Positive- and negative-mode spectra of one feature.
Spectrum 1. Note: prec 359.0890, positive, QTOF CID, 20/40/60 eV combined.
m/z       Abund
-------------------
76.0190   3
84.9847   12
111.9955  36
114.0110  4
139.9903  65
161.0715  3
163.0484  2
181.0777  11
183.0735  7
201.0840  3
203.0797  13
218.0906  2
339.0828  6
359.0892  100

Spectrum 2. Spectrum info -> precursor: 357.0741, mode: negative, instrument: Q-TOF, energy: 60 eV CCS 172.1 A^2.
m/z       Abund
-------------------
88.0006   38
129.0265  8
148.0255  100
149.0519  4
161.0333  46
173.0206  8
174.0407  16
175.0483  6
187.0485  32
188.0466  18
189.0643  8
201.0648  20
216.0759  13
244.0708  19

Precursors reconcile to 358.0817 from 359.0890 as [M+H]+, 358.0814 from 357.0741 as [M-H]-.
- Molecular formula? C15H14ClF3N4O
- Major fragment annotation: from the [M+H]+ precursor, 339.0828 C15H14ClF2N4O+; 203.0797 C9H10F3N2+; 139.9903 C6H3ClNO+; 114.0110 C5H5ClN+
- Structure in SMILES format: O=C(c1ccncc1Cl)N1CCCC(c2ncc(C(F)(F)F)[nH]2)C1
